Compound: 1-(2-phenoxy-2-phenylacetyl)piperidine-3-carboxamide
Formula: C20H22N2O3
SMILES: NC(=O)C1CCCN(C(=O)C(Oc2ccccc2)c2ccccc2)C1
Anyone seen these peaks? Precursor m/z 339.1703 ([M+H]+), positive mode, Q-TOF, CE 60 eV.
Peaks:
82.065[0.110] / 84.081[0.290] / 91.055[1.000] / 106.065[0.198] / 155.085[0.155] / 165.070[0.309] / 172.114[0.267] / 217.135[0.480]
Collision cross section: 177.8
